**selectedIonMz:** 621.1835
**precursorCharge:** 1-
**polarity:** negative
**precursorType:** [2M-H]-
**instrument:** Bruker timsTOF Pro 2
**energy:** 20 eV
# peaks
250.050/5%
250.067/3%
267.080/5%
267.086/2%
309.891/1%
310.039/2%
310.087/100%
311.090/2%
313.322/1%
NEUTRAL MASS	311.0940
FORMULA	C13H17N3O4S
PRECURSOR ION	C26H33N6O8S2-
FRAGMENTS	310.087 C13H16N3O4S-; 267.080 C12H15N2O3S-
RDBE	7
SMILES	NC(=O)NC(=O)CCN1CCS(=O)(=O)c2ccccc2C1
